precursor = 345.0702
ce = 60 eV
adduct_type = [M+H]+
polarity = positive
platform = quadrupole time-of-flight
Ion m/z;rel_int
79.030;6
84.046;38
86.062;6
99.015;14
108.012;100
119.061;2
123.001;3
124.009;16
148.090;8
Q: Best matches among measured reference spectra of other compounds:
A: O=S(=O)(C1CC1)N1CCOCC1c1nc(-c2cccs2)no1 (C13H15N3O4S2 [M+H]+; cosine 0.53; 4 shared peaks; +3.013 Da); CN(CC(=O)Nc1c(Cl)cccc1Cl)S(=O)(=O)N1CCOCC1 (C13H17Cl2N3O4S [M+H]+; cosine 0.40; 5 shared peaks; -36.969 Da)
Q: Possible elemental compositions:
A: C14H11F3N2O5 (+2.7 ppm), C12H16N4O4S2 (+4.7 ppm), C12H19ClF2N2OS2 (+9.8 ppm); 122 CHNOPSFCl formulas within 10 ppm
Q: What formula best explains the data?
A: C12H16N4O4S2
Q: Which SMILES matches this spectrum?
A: CN(C)S(=O)(=O)N1CCOCC1c1nc(-c2cccs2)no1
